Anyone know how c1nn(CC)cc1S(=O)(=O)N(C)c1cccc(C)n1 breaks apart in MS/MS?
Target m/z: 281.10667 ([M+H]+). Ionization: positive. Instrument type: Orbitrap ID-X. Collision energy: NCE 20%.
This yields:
m/z 94.06522, 6; 121.07616, 12; 122.08394, 92; 137.07123, 2; 159.02243, 12; 185.03818, 5; 281.10721, 100
